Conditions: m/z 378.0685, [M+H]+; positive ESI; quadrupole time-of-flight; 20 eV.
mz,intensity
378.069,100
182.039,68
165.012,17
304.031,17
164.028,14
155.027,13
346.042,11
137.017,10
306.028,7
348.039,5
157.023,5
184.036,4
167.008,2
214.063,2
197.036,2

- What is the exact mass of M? 377.0601
- Formula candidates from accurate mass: C17H16ClN3O3S (+3.0 ppm), C10H15F3N3O7P (+3.3 ppm), C13H12FN9S2 (-7.7 ppm), C17H13F2N3O3S (-8.9 ppm), C14H15F3N3O2PS (+10.0 ppm); 156 CHNOPSFCl formulas within 10 ppm
- What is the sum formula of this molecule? C17H16ClN3O3S
- Determine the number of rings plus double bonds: 11
- Annotated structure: COC(=O)CC(NC(=O)Cc1cn2ccsc2n1)c1ccccc1Cl
